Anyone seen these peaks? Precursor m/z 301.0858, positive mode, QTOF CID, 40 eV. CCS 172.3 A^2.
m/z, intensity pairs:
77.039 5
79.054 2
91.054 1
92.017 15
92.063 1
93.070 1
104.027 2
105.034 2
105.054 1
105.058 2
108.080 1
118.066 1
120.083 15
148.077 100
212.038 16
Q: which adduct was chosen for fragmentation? [M+H]+. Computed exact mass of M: 300.0780. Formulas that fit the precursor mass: C12H16N2O5S (+1.8 ppm), C10H13FN6O2S (-6.5 ppm), C11H19Cl2FN2O2 (-7.5 ppm); 58 CHNOPSFCl formulas within 10 ppm. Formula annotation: C12H16N2O5S. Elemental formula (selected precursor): C12H17N2O5S+. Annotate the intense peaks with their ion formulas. 212.038 C9H10NO3S+; 148.077 C9H10NO+; 92.017 C2H6NOS+. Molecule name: 2-{[4-(dimethylsulfamoyl)phenyl]formamido}propanoic acid. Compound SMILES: CC(NC(=O)c1ccc(S(=O)(=O)N(C)C)cc1)C(=O)O.
